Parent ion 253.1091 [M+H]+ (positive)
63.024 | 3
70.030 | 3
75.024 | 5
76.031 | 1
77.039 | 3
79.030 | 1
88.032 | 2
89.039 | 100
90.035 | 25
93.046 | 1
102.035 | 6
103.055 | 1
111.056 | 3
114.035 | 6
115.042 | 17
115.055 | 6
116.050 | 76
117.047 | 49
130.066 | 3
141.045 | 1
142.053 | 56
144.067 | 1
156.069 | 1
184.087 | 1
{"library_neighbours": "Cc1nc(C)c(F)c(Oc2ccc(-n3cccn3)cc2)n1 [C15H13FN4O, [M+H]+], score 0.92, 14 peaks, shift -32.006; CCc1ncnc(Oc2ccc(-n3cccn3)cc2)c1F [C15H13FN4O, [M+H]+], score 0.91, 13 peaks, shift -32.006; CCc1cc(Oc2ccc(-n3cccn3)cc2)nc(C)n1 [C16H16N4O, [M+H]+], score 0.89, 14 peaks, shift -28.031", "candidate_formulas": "C11H13FN4O2 (-1.7 ppm), C14H12N4O (+2.8 ppm), C10H17FO6 (+3.6 ppm), C11H18F2O2S (+9.0 ppm); 16 CHNOPSFCl formulas within 10 ppm", "formula": "C14H12N4O", "fragments": "142.053 C9H6N2+; 75.024 C6H3+", "smiles": "c1ccnn1-c1ccc(Oc2ccnc(C)n2)cc1", "instrument": "Bruker timsTOF Pro 2", "collision_energy": "60 eV", "ccs": "164.1"}
